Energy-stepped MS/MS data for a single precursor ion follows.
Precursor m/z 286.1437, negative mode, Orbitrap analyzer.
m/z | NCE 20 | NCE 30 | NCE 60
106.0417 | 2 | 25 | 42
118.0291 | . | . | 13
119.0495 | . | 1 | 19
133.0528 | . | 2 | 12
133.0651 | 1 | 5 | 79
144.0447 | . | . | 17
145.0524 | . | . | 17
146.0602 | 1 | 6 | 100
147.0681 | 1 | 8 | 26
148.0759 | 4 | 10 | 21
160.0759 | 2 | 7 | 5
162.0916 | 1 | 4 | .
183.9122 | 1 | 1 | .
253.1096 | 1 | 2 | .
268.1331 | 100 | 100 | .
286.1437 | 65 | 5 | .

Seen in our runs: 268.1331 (C17H18NO2-) tops the low-energy scan, 146.0602 (C9H8NO-) tops the high-energy scan.
{"adduct": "[M-H]-", "fragments": "268.1331 C17H18NO2-; 148.0759 C9H10NO-; 147.0681 C9H9NO-; 146.0602 C9H8NO-; 145.0524 C9H7NO-; 144.0447 C9H6NO-; 133.0651 C9H9O-; 133.0528 C8H7NO-", "formula": "C17H21NO3", "smiles": "CC(NCCc1ccc(O)cc1)C(O)c1ccc(O)cc1", "name": "ritodrine"}
